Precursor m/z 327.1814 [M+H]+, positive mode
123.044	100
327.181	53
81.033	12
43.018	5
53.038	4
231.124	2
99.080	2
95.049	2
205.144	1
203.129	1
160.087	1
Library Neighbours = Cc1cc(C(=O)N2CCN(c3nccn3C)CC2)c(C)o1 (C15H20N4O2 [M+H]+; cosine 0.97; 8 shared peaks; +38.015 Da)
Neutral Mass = 326.1743
Candidate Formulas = C18H22N4O2 (-0.5 ppm), C18H30OS2 (+1.0 ppm), C13H25F3N4S (-3.3 ppm), C13H22F4N4O (+3.5 ppm); 17 CHNOPSFCl formulas within 5 ppm
Formula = C18H22N4O2
Precursor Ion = C18H23N4O2+
Fragments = 123.044 C7H7O2+; 81.033 C5H5O+; 53.038 C4H5+
Smiles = Cc1ccnc(N2CC3CN(C(=O)c4cc(C)oc4C)CC3C2)n1
Instrument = Orbitrap ID-X
Collision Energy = merged NCE 20/30/60
